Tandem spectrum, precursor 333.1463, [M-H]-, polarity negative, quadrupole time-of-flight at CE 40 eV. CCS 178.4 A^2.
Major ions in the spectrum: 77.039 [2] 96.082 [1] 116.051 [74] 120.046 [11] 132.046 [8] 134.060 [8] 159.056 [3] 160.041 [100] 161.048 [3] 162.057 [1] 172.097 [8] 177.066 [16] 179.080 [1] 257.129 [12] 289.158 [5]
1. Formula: C17H22N2O5
2. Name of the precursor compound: 3-(methoxymethyl)-1-[2-(phenylformamido)acetyl]piperidine-3-carboxylic acid
3. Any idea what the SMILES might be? COCC1(C(=O)O)CCCN(C(=O)CNC(=O)c2ccccc2)C1
